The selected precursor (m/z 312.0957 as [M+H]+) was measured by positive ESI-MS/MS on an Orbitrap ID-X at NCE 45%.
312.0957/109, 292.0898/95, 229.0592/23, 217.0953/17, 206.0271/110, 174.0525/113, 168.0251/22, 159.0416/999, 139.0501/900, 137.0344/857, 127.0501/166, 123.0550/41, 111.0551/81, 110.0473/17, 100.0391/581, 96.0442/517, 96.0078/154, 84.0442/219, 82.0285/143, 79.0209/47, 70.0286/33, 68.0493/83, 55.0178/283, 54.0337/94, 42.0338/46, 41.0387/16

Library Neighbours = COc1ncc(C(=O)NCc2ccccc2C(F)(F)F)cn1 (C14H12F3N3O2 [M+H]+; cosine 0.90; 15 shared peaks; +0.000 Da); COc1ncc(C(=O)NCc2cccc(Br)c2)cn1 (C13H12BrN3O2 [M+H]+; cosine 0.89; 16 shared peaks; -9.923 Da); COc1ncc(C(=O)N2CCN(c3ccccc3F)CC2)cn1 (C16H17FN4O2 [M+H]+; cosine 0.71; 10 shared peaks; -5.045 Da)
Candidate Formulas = C9H18FN5O2S2 (-0.6 ppm), C15H16F2NO2P (-0.8 ppm), C14H12F3N3O2 (+0.8 ppm), C7H12F3N9S (-1.4 ppm), C10H22N3O2PS2 (-2.2 ppm); 27 CHNOPSFCl formulas within 5 ppm
Formula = C14H12F3N3O2
Groups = amide; methoxy; benzene ring; pyrimidine; trifluoromethyl
Smiles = COc1ncc(C(=O)NCc2ccc(C(F)(F)F)cc2)cn1
Name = 2-METHOXY-N-{[4-(TRIFLUOROMETHYL)PHENYL]METHYL}PYRIMIDINE-5-CARBOXAMIDE
